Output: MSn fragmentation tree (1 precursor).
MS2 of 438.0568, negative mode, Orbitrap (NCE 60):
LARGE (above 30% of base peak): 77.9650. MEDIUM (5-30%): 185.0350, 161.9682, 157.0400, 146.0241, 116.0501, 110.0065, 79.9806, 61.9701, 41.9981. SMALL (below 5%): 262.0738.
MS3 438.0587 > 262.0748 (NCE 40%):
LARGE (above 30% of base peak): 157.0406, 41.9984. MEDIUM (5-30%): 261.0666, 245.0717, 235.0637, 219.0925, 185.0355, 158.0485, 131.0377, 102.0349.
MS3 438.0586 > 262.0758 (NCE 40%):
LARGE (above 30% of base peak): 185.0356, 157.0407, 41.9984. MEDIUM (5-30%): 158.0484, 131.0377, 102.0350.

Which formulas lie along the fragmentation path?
C21H16N3O4S2- -(C5H6NO2S2)-> C16H10N2O2-
C21H16N3O4S2- -(C5H6NO2S2)-> C16H10N2O2-
{"adduct": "[M-H]-", "formula": "C21H17N3O4S2", "smiles": "S(N)(=O)(=O)c1ccc(CNC(=O)c2ccccc2-c2ncc(-c3ccccc3)o2)s1"}
